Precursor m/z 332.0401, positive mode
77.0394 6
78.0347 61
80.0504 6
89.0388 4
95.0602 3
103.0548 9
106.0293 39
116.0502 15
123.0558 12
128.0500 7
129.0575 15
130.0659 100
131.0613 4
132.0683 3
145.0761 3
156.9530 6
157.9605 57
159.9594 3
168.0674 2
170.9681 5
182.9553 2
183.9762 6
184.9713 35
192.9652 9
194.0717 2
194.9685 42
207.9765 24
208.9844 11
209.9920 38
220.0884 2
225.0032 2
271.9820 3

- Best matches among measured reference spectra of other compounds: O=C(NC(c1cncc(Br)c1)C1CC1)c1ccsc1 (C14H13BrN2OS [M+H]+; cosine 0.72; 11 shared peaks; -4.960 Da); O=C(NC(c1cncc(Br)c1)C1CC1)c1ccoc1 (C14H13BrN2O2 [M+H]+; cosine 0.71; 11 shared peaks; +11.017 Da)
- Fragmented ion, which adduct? [M+H]+
- Formula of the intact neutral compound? C15H14BrN3O
- Main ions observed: 194.9685 C8H6BrN+, 157.9605 C5H5BrN+, 130.0659 C9H8N+, 106.0293 C6H4NO+, 78.0347 C5H4N+
- Propose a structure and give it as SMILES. O=C(NC(c1cncc(Br)c1)C1CC1)c1ccncc1
- Instrument: Bruker timsTOF Pro 2
- Collision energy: 60 eV
- Collision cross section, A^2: 176.2
